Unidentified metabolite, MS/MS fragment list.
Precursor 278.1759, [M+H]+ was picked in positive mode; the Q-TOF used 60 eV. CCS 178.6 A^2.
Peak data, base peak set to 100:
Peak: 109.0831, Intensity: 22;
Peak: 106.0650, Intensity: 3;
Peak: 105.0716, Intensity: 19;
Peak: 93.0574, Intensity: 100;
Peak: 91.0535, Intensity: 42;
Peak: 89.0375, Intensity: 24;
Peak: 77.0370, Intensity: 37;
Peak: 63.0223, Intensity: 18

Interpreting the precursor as [M+H]+ gives M = 278.1759 - 1.0073, i.e. 277.1686 Da.
Elemental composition C16H23NO3 (+3.0 ppm, RDBE 6), picked from 9 formulas within 10 ppm.
Main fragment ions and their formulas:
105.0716 C8H9+, loss of C8H15NO3
93.0574 C6H7N+, loss of C10H17O3
91.0535 C7H7+, loss of C9H17NO3; benzyl/tropylium
89.0375 C7H5+, loss of C9H19NO3
77.0370 C6H5+, loss of C10H19NO3; phenyl
Each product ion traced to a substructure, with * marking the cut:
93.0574 *Nc1cccc(*)c1
91.0535 *Cc1cccc(*)c1
89.0375 *Cc1cccc(*)c1
77.0370 *c1cccc(*)c1
These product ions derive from CC1CCCC(OCc2cccc(NC(=O)CO)c2)C1, molecular formula C16H23NO3.
